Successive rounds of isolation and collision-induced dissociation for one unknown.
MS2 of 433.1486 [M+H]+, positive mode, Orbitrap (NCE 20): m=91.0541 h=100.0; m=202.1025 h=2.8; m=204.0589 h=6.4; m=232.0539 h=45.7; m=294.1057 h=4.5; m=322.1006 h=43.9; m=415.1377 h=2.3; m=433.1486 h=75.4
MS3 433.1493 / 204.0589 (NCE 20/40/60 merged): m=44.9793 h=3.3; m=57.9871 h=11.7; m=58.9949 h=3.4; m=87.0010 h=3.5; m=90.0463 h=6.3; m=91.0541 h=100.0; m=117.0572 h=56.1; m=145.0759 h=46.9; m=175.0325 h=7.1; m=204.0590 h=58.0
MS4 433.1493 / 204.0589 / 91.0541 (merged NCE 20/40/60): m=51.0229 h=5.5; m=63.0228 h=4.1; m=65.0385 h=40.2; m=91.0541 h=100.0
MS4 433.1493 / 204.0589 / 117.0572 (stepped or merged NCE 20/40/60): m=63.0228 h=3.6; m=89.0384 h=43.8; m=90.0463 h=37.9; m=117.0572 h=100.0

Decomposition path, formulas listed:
C24H22FN4OS+, minus C14H12FNO gives C10H10N3S+, minus C3H3N3S gives C7H7+
C24H22FN4OS+, minus C14H12FNO gives C10H10N3S+, minus C2H3N2S gives C8H7N+
Empirical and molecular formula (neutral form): C24H21FN4OS
Canonical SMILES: n1nc(Cc2ccccc2)n(Cc2ccccc2)c1SCC(=O)Nc1ccc(F)cc1
